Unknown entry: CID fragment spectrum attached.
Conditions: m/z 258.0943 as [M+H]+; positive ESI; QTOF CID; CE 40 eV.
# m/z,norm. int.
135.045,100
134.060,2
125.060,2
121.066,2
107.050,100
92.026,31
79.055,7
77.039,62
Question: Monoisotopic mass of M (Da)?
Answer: 257.0863
Question: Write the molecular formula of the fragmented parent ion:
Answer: C12H14F2NO3+
Question: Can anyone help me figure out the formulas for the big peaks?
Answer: 135.045 C8H7O2+, 107.050 C7H7O+, 77.039 C3H6FO+
Question: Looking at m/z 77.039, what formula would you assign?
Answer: C3H6FO+
Question: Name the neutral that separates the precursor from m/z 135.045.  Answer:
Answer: C4H7F2NO
Question: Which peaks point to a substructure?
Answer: 135.045 = methylenedioxybenzyl or methoxybenzoyl
Question: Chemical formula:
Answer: C12H13F2NO3
Question: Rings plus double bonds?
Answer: 6
Question: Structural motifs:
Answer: amide, methoxy, benzene ring
Question: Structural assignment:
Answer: COc1cccc(C(=O)N2CC(OC(F)F)C2)c1
